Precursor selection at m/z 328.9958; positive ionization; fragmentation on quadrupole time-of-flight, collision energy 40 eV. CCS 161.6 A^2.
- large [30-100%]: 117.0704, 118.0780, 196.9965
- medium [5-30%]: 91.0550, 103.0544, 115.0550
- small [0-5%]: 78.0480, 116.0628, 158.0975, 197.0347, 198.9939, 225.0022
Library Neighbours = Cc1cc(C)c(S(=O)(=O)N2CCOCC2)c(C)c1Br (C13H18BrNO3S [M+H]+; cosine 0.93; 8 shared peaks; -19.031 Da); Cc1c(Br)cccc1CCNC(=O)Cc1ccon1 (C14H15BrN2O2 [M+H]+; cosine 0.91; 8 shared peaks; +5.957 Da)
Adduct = [M+H]+
Formula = C12H13BrN2O2S
Smiles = Cc1cc(C)c(S(=O)(=O)n2cccn2)c(C)c1Br
